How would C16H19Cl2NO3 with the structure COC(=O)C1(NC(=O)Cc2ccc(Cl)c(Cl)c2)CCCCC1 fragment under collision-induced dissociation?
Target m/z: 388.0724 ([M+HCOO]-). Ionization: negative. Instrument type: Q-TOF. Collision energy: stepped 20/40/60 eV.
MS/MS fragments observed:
LARGE (> 30 %): [158.9767,342.0677]
MEDIUM (5–30 %): [158.9839,266.0475,266.0536,310.0383,310.0452]
SMALL (≤ 5 %): [330.0608]
CCS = 186.8
